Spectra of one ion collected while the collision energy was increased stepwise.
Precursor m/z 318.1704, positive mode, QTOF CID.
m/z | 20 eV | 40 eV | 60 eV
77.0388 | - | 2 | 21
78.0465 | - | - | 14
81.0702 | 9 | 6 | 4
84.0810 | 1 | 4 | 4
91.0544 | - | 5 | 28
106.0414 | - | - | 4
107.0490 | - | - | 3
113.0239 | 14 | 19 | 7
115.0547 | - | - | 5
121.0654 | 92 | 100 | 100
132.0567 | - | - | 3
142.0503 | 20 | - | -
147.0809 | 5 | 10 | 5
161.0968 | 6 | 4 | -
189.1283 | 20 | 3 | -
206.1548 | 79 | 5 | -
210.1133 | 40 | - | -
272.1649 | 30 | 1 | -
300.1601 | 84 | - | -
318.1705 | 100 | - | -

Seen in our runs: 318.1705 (C18H24NO4+) tops the low-energy scan, 121.0654 (C8H9O+) tops the high-energy scan.
{"adduct": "[M+H]+", "fragments": "300.1601 C18H22NO3+, 272.1649 C17H22NO2+, 210.1133 C11H16NO3+, 206.1548 C13H20NO+, 189.1283 C13H17O+, 142.0503 C6H8NO3+, 121.0654 C8H9O+, 113.0239 C5H5O3+", "formula": "C18H23NO4", "smiles": "c1cc(CC2CCCCN2C(=O)C2CC2C(=O)O)ccc1OC"}
